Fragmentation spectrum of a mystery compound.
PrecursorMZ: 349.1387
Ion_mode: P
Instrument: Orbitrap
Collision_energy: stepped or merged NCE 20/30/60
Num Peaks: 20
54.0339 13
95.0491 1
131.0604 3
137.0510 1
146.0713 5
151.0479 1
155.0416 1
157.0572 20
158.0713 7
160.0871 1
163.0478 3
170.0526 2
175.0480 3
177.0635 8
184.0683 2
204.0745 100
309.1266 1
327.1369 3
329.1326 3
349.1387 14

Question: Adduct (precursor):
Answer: [M+H]+
Question: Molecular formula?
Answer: C16H15F3N6
Question: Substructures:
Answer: tertiary amine; benzene ring; pyrazole; trifluoromethyl
Question: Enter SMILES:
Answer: FC(F)(F)c1cc2n(n1)CCN(Cc1nncn1-c1ccccc1)C2
